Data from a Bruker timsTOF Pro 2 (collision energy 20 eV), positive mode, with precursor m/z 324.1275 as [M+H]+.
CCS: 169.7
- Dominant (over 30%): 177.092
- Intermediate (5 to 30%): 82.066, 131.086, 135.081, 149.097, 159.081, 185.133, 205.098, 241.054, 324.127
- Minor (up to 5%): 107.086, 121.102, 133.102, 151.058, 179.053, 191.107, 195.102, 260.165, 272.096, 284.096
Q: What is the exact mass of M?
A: 323.1191
Q: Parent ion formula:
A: C16H22NO4S+
Q: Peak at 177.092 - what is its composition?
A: C11H13O2+
Q: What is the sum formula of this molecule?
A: C16H21NO4S
Q: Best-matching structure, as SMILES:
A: CC#CCN(C)S(=O)(=O)c1c(C)cc(C)c(CC(=O)O)c1C
Q: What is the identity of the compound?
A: 2-{3-[(but-2-yn-1-yl)(methyl)sulfamoyl]-2,4,6-trimethylphenyl}acetic acid
